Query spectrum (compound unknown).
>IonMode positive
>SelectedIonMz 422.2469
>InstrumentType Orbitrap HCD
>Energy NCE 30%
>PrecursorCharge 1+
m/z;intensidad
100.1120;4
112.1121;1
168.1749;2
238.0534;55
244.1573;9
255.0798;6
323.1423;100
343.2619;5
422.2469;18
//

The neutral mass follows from [M+H]+ as 422.2469 - 1.0073 = 421.2396 Da.
Q: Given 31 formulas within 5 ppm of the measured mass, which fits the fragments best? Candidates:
C22H35N3O3S -0.7 ppm, 100%
C20H29F2N7O -1.3 ppm, 97%
C17H36ClN7OS +1.3 ppm, 97%
C22H33ClFN5 -2.9 ppm, 97%
C22H35N3O3S accounts for m/z 343.2619 as C21H33N3O+, something the runner-up C20H29F2N7O cannot do.
Top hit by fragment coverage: C22H35N3O3S [-0.7 ppm, RDBE 7]
The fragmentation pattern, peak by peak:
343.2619 C21H33N3O+, loss of CH3O2S
323.1423 C16H23N2O3S+, loss of C6H13N
255.0798 C11H15N2O3S+, loss of C11H21N
244.1573 C15H20N2O+, loss of C7H16NO2S
238.0534 C11H12NO3S+, loss of C11H24N2
Substructure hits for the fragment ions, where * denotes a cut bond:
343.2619 *N1CCCc2cc(C(=O)NCC(C(C)C)N3CCC(C)CC3)ccc21
323.1423 *C(CNC(=O)c1ccc2c(c1)CCCN2S(C)(=O)=O)C(C)C
255.0798 *NC(=O)c1ccc2c(c1)CCCN2S(C)(=O)=O
244.1573 *C(CNC(=O)c1ccc2c(c1)CCCN2*)C(C)C
ID: CC1CCN(C(CNC(=O)c2ccc3c(c2)CCCN3S(C)(=O)=O)C(C)C)CC1  FORMULA: C22H35N3O3S
